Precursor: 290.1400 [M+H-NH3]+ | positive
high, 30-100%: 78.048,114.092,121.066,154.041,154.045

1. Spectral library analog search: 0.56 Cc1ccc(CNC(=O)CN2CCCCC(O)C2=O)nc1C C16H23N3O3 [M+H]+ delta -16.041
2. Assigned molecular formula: C16H22N2O4
3. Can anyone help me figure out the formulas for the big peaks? 121.066 C8H9O+; 114.092 C6H12NO+; 78.048 C6H6+
4. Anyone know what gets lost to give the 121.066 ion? C8H11NO3
5. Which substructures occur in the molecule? amide; methoxy; benzene ring; pyrrolidine
6. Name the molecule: 2-(methoxymethyl)-1-[2-(3-methoxyphenyl)acetyl]pyrrolidine-2-carboxamide
7. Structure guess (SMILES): COCC1(C(N)=O)CCCN1C(=O)Cc1cccc(OC)c1
8. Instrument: Bruker timsTOF Pro 2
9. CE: 40 eV
